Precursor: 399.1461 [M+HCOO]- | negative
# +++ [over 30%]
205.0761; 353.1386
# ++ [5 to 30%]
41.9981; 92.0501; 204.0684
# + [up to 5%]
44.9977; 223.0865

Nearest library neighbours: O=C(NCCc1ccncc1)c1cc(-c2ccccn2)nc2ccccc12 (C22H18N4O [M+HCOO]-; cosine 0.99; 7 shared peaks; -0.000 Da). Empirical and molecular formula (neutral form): C22H18N4O. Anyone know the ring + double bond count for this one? 16. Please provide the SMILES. O=C(NCCc1ccncc1)c1cc(-c2ccncc2)nc2ccccc12. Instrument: Orbitrap ID-X. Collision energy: stepped or merged NCE 15/20/60.
